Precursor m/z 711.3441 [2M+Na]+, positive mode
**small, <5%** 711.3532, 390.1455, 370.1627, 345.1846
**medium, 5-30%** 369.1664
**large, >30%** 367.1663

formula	C16H28N2O4S
fragments	367.1663 C16H28N2NaO4S+
instrument	Bruker timsTOF Pro 2
collision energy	20/40/60 eV combined
ccs	266.3
